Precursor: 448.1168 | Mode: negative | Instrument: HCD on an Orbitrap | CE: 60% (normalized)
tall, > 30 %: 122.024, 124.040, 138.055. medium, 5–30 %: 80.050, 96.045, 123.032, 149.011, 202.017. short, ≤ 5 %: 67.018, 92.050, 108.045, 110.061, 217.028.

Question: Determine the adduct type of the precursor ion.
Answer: [M-H]-
Question: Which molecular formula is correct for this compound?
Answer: C20H23N3O7S
Question: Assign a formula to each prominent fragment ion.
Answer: 202.017 C7H8NO4S-; 138.055 C7H8NO2-; 124.040 C6H6NO2-; 123.032 C6H5NO2-; 122.024 C6H4NO2-
Question: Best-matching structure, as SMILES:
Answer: c12ccc(NC(=O)C3CCCN3S(=O)(=O)c3cc(C(=O)OC)n(C)c3)cc1OCCO2
